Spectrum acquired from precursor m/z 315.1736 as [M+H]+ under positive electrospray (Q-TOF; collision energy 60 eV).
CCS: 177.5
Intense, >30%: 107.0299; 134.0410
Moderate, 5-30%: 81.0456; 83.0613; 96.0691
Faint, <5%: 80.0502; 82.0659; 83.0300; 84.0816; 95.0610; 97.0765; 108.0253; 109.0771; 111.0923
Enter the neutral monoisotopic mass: 314.1655
Which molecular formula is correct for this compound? C16H19FN6
Best-matching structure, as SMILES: c1(C#N)ccc(CN2CC(N(C)C)C(n3ccnn3)C2)c(F)c1
